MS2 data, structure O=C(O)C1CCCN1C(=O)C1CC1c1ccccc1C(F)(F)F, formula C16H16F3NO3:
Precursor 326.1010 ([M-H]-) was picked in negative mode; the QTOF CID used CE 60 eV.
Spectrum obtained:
above 30% of base peak	114.056; 125.040; 145.027; 211.037
5-30%	68.995; 145.045; 171.023; 171.026
